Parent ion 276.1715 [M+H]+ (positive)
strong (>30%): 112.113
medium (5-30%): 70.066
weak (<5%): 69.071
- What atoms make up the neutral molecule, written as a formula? C15H21N3O2
- What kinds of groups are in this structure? tertiary amine, piperidine, furan
- Candidate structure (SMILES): Cc1cc(-c2noc(CN3CCC(C)CC3)n2)c(C)o1
- MS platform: Bruker timsTOF Pro 2
- Collision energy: stepped 20/40/60 eV
- Collision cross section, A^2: 172.0
